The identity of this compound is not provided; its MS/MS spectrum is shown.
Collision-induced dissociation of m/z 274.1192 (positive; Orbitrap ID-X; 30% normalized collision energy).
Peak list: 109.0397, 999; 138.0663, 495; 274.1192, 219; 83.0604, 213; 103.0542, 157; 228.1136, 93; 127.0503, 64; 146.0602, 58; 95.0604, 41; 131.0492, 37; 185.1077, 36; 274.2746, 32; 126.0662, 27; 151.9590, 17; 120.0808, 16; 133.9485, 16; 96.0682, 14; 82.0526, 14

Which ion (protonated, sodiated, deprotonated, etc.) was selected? [M+H]+
Predicted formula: C14H15N3O3
Structure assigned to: 3-[(1-methyl-1H-pyrazol-5-yl)formamido]-2-phenylpropanoic acid
Molecular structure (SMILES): Cn1nccc1C(=O)NCC(C(=O)O)c1ccccc1
